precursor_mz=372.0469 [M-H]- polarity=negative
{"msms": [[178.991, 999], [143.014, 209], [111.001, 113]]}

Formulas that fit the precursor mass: C14H13F2N3O5S (-0.6 ppm), C19H16ClNO3S (+0.6 ppm), C15H17FNO5PS (-2.0 ppm), C20H9ClFN5 (+3.0 ppm); 153 CHNOPSFCl formulas within 10 ppm. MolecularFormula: C19H16ClNO3S. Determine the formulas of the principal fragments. 178.991 C9H4ClO2-; 143.014 C9H3O2-. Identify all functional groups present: amide, thioether, benzene ring, aryl chloride. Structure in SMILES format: c12cc(Cl)ccc1oc(C(=O)Nc1cccc(CSC)c1C)cc2=O. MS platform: Bruker timsTOF Pro 2. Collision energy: 40 eV. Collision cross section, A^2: 192.4.
